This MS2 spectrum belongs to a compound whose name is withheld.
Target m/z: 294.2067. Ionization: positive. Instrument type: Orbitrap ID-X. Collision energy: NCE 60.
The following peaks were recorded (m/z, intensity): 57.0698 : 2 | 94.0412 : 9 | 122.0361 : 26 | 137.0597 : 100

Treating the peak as [M+H]+ leaves a neutral of 294.2067 - 1.0073 = 293.1994 Da.
Got 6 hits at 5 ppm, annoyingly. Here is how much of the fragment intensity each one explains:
C17H27NO3 +1.1 ppm, 100%
C12H28ClN5O +4.0 ppm, 93%
C11H28N5O2P +4.6 ppm, 28%
With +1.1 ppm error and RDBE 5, C17H27NO3 fits the fragments better than the alternatives.
Annotated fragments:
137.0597 C8H9O2+, loss of C9H19NO
122.0361 C7H6O2+, loss of C10H22NO
94.0412 C6H6O+, loss of C11H22NO2
The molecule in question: Nonivamide (C17H27NO3), SMILES CCCCCCCCC(=O)NCc1ccc(O)c(OC)c1.
What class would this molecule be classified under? Methoxyphenols
